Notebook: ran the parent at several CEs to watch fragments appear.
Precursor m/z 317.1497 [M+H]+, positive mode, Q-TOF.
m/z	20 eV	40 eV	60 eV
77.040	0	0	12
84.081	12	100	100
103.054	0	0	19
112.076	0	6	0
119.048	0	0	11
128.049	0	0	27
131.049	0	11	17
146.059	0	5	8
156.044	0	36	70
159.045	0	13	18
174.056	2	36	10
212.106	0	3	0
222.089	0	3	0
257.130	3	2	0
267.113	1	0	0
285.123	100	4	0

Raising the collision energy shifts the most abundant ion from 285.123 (C16H17N2O3+) to 84.081 (C5H10N+).
Peak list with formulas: 285.123 C16H17N2O3+; 174.056 C10H8NO2+; 159.045 C10H7O2+; 156.044 C10H6NO+; 131.049 C9H7O+; 128.049 C9H6N+; 119.048 C8H7O+; 103.054 C8H7+
Proposed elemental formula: C17H20N2O4
Can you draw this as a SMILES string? COCc1c(C(=O)NC2CCCCNC2=O)oc2ccccc12
